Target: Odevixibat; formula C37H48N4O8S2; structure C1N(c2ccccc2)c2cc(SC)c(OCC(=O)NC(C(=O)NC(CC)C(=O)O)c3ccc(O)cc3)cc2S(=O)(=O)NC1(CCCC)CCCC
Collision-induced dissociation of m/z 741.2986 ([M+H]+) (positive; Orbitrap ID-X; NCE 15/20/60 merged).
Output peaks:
[162.091,60] <C10H12NO+>
[195.068,41]
[240.048,100] <C14H10NOS+>
[241.056,41]
[447.176,37]
[461.192,43] <C24H33N2O3S2+>
[506.214,97] <C25H36N3O4S2+>
[610.240,84] <C32H40N3O5S2+>
